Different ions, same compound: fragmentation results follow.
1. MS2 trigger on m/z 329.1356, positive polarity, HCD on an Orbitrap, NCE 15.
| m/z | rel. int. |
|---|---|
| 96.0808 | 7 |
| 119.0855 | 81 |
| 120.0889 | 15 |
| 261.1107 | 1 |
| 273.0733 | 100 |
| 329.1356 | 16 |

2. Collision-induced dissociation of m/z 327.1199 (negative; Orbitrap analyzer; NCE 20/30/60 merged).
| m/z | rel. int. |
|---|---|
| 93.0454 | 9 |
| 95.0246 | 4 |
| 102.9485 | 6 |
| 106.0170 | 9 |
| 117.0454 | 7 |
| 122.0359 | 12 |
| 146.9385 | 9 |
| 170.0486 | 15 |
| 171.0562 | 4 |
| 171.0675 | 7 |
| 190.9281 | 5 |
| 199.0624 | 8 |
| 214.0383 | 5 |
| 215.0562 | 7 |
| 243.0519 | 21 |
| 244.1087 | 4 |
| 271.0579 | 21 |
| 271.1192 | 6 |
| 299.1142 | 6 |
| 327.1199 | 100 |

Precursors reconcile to 328.1283 from 329.1356 as [M+H]+, 328.1272 from 327.1199 as [M-H]-.
{"formula": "C15H16N6O3", "fragments": "from the [M-H]- precursor, 271.0579 C11H7N6O3-, 244.1087 C13H14N3O2-", "name": "IOX4", "smiles": "CC(C)(C)OC(=O)c1ccc(-n2[nH]cc(-n3ccnn3)c2=O)nc1"}
